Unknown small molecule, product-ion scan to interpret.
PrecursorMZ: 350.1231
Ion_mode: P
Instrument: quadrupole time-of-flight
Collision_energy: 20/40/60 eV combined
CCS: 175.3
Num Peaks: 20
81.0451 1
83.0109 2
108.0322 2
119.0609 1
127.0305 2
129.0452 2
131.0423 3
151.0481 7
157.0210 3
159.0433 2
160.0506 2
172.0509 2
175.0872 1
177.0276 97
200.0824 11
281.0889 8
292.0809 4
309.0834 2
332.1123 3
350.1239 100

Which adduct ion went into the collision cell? [M+H]+. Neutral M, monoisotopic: 349.1150. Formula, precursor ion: C16H15F3N5O+. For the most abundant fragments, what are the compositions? 332.1123 C16H13F3N5+, 292.0809 C13H9F3N5+, 200.0824 C11H10N3O+, 177.0276 C6H4F3N2O+, 151.0481 C5H6F3N2+. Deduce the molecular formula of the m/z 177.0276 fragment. C6H4F3N2O+. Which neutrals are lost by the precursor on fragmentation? H2O (water) to 332.1123. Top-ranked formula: C16H14F3N5O. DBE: 11. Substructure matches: amide, benzene ring, imidazole, pyrazole, trifluoromethyl. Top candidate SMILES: O=C(Nc1nc2ccccc2n1C1CC1)c1ccn(CC(F)(F)F)n1.
